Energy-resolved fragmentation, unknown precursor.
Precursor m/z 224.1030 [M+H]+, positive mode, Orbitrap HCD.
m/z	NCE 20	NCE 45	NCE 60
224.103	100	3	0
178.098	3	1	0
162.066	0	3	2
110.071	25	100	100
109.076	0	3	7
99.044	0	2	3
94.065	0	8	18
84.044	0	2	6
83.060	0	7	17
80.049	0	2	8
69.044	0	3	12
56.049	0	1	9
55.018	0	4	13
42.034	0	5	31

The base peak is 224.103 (C10H14N3O3+) when the collision energy is low and 110.071 (C5H8N3+) when it is high.
Proposed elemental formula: C10H13N3O3
Candidate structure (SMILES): Cn1cc(N2CC(C(=O)O)CCC2=O)cn1
Compound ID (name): 1-(1-methyl-1H-pyrazol-4-yl)-6-oxopiperidine-3-carboxylic acid
